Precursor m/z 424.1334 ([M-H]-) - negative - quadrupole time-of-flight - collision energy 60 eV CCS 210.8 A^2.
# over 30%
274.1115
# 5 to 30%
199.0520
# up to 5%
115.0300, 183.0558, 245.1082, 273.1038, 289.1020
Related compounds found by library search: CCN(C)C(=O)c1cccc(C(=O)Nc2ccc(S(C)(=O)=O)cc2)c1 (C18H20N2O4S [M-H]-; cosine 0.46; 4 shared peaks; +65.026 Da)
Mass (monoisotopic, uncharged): 425.1409
Possible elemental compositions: C22H23N3O4S (-0.6 ppm), C12H29FN3O8PS (+2.3 ppm), C16H26Cl2FN5O3 (+2.4 ppm), C17H18F3N7O3 (-3.9 ppm), C10H20F5N9O2S (+6.1 ppm); 189 CHNOPSFCl formulas within 10 ppm
Predicted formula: C22H23N3O4S
Precursor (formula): C22H22N3O4S-
Moieties: lactam; sulfone; benzene ring
2D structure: CCN1C(=O)CC(c2nc(-c3ccc(S(C)(=O)=O)cc3)no2)C1c1cccc(C)c1
